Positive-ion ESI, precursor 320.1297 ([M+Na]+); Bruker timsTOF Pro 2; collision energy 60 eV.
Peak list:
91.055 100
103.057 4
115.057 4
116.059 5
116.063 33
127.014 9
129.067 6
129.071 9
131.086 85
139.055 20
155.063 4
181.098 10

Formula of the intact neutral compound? C15H23NO3S
Canonical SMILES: CCC(CS(=O)(=O)NC1CCCc2ccccc21)OC
